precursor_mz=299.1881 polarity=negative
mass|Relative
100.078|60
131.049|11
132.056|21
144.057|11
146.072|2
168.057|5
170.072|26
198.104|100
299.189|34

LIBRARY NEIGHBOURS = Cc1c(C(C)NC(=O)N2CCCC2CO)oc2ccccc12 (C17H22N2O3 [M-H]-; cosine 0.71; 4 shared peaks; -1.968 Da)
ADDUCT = [M-H]-
NEUTRAL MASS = 300.1950
FORMULA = C17H24N4O
NAME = N-[1-(1H-1,3-benzodiazol-2-yl)piperidin-3-yl]-2,2-dimethylpropanamide
SMILES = CC(C)(C)C(=O)NC1CCCN(c2nc3ccccc3[nH]2)C1
INSTRUMENT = Bruker timsTOF Pro 2
COLLISION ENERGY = 40 eV
CCS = 172.2
